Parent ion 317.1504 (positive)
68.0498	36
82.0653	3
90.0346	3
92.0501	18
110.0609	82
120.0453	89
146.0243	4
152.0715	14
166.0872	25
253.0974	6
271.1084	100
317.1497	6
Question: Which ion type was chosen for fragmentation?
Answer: [M+H]+
Question: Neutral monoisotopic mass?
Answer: 316.1423
Question: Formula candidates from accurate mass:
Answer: C9H22ClFN6O3 (+1.7 ppm), C17H20N2O4 (+2.6 ppm), C15H25O5P (-2.6 ppm), C17H23ClF2O (+8.1 ppm); 45 CHNOPSFCl formulas within 10 ppm
Question: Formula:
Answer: C17H20N2O4
Question: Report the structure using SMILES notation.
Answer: c1(CCC(=O)Nc2ccccc2C(=O)OCC)c(C)noc1C
Question: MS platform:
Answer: Bruker timsTOF Pro 2
Question: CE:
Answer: 20/40/60 eV combined
Question: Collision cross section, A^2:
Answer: 179.3
